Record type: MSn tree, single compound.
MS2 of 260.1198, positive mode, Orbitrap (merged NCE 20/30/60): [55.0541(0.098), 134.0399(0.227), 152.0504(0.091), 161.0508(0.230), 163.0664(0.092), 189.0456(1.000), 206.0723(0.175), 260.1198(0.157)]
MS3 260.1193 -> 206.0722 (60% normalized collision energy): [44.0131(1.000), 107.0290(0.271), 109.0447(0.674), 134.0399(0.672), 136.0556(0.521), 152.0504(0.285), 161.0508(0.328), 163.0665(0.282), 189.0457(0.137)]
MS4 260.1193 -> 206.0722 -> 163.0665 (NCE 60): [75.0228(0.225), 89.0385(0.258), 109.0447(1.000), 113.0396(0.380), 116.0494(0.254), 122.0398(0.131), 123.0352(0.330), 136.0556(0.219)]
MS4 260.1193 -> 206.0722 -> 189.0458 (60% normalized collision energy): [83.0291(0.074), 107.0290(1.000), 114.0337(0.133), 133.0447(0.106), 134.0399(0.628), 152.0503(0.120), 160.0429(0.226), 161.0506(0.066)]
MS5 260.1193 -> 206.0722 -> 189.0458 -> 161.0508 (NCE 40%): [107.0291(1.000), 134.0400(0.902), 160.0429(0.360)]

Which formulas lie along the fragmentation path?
C14H15FN3O+ -(C4H6)-> C10H9FN3O+ -(CHNO)-> C9H8FN2+
C14H15FN3O+ -(C4H6)-> C10H9FN3O+ -(H3N)-> C10H6FN2O+ -(CO)-> C9H6FN2+
ADDUCT	[M+H]+
FORMULA	C14H14FN3O
SMILES	O=C(NCC1CC1)c1cc(-c2ccn[nH]2)ccc1F
